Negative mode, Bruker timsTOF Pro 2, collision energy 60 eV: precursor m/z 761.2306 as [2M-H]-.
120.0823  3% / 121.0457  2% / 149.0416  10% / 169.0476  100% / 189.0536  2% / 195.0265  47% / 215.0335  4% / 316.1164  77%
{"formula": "C19H18F3NO4", "fragments": "195.0265 C10H5F2O2-; 169.0476 C9H7F2O-", "smiles": "CC(C(=O)O)c1cccc(NC(=O)Cc2cccc(OCC(F)(F)F)c2)c1"}
